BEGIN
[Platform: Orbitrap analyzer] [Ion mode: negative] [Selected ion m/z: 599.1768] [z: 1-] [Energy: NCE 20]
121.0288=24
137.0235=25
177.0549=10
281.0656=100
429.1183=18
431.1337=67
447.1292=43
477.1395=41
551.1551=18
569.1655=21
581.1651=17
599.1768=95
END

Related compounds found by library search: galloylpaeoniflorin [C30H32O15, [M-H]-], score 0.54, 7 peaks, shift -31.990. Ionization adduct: [M-H]-. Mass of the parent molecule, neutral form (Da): 600.1843. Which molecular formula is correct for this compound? C30H32O13. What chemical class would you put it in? Prenol lipids. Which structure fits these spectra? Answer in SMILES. CC12CC3(O)OC(O1)C1(COC(=O)c4ccccc4)C3CC21OC1OC(COC(=O)c2ccc(O)cc2)C(O)C(O)C1O. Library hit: mudanpioside C.
